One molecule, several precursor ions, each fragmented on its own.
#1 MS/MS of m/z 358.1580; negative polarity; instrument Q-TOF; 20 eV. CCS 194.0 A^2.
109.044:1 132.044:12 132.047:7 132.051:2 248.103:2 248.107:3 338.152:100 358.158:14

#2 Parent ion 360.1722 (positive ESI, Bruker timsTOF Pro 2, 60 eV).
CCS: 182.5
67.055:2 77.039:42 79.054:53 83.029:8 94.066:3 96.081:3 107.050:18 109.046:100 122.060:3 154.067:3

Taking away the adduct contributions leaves 359.1653 from 358.1580 as [M-H]-; 359.1649 from 360.1722 as [M+H]+.
{"formula": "C19H22FN3O3", "fragments": "from the [M+H]+ precursor, 122.060 C7H8NO+; 109.046 C7H6F+; 96.081 C6H10N+; 79.054 C6H7+; 77.039 C6H5+", "smiles": "O=C(Cc1ccccc1F)NCC1CC(c2nc(C3CC3)no2)CC1O", "name": "N-{[(1R,2R,4S)-4-(3-cyclopropyl-1,2,4-oxadiazol-5-yl)-2-hydroxycyclopentyl]methyl}-2-(2-fluorophenyl)acetamide"}
